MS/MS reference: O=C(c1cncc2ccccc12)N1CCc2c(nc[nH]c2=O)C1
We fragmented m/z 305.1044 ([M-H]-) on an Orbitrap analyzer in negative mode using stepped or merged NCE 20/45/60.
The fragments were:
strong (>30%): 305.1042 [C17H13N4O2-]
medium (5-30%): 41.9981 [CNO-] 121.0402 [C6H5N2O-] 133.0401 [C7H5N2O-] 148.0510 [C7H6N3O-] 176.0459 [C8H6N3O2-]
weak (<5%): 90.0344 105.0453 [C6H5N2-] 128.0500 [C9H6N-] 134.0354 [C6H4N3O-] 149.0349 [C7H5N2O2-] 161.0224 [C7H3N3O2-] 235.0870 262.0976
